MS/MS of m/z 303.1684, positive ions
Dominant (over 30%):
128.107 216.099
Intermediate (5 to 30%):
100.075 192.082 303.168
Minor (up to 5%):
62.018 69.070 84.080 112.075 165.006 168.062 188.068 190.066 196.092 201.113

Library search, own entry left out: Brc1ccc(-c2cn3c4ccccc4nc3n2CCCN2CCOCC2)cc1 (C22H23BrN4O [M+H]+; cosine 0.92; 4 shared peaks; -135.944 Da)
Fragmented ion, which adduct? [M+H]+
Neutral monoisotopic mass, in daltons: 302.1606
What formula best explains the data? C15H21F3N2O
What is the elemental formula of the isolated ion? C15H22F3N2O+
Characteristic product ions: 100.075 = methylene-morpholinium
SMILES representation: FC(F)(F)c1ccccc1CNCCCN1CCOCC1
Which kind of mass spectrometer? Orbitrap ID-X
CE: NCE 30
